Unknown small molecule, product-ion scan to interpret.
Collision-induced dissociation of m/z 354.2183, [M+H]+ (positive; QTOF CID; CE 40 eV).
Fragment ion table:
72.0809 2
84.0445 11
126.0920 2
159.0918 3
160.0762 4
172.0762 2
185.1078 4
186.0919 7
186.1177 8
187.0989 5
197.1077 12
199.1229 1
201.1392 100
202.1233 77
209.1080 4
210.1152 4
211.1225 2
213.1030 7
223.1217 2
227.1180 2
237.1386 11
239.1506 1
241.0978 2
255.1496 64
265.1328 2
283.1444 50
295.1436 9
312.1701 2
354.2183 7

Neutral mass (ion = [M+H]+): 354.2183 - 1.0073 = 353.2110 Da.
Candidates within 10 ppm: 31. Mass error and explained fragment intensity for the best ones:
C12H29FN7O2P +1.7 ppm, 94%
C21H27N3O2 +2.0 ppm, 97%
C11H25F2N9O2 +3.1 ppm, 92%
C14H24FN9O +6.3 ppm, 92%
best_formula=C21H27N3O2 ppm_error=+2.0 rdbe=10
Fragment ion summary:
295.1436 C18H19N2O2+, loss of C3H9N
283.1444 C17H19N2O2+, loss of C4H9N
255.1496 C16H19N2O+, loss of C5H9NO
237.1386 C16H17N2+, loss of C5H11NO2
213.1030 C13H13N2O+, loss of C8H15NO
201.1392 C13H17N2+, loss of C8H11NO2
197.1077 C13H13N2+, loss of C8H15NO2
185.1078 C12H13N2+, loss of C9H15NO2
84.0445 C4H6NO+, loss of C17H22N2O
Fragmentation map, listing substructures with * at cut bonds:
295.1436 *CC(CC(*)=O)C(=O)Nc1c(C(C)C)c(C)nc2ccccc12
283.1444 *C(=O)CC(*)C(=O)Nc1c(C(C)C)c(C)nc2ccccc12
201.1392 *Nc1c(C(C)C)c(C)nc2ccccc12
197.1077 *Nc1c(C(C)C)c(C)nc2ccccc12
What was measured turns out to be C(C)(C)N1CC(C(=O)Nc2c(C(C)C)c(C)nc3ccccc23)CC1=O, i.e. C21H27N3O2.
